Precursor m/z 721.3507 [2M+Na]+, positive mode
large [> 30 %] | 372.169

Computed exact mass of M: 349.1790. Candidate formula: C21H23N3O2. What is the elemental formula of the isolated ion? C42H46N6NaO4+. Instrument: Bruker timsTOF Pro 2. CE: stepped 20/40/60 eV.
